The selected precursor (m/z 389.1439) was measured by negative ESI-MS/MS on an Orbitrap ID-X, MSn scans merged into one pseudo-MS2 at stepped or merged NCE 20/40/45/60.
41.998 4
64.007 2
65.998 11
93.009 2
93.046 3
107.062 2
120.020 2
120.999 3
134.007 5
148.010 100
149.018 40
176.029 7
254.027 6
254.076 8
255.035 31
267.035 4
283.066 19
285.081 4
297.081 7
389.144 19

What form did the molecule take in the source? [M-H]-. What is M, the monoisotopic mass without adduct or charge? 390.1514. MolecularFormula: C22H22N4OS. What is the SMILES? CCCc1[nH]n(-c2nc3ccccc3s2)c(=O)c1C=NCCc1ccccc1.
